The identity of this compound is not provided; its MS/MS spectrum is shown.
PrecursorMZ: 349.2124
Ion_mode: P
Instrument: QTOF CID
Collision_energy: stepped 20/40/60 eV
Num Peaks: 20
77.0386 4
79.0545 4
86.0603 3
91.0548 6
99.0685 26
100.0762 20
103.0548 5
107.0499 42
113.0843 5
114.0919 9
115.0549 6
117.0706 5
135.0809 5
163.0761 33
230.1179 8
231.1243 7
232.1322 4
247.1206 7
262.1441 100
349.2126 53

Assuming [M+H]+, subtracting the adduct gives 349.2124 - 1.0073 = 348.2051 Da for the neutral.
Formula: C19H28N2O4, +0.6 ppm, RDBE 7 (one of 30 candidates at 10 ppm).
Assigned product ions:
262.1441 C15H20NO3+, loss of morpholine (C4H9NO)
230.1179 C14H16NO2+, loss of C5H13NO2
163.0761 C10H11O2+, loss of C9H18N2O2
114.0919 C6H12NO+, loss of C13H17NO3
107.0499 C7H7O+, loss of C12H22N2O3
100.0762 C5H10NO+, loss of C14H19NO3; methylene-morpholinium
99.0685 C5H9NO+, loss of C14H20NO3
Explained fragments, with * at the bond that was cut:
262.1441 *CCN(C)C(=O)COc1ccc(C=CC)cc1OC
230.1179 *CCN(C)C(=O)COc1ccc(C=CC)cc1*
163.0761 *Oc1ccc(C=CC)cc1OC
114.0919 *CCN1CCOCC1
This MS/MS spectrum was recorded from CC=Cc1ccc(OCC(=O)N(C)CCN2CCOCC2)c(OC)c1, which has the formula C19H28N2O4.
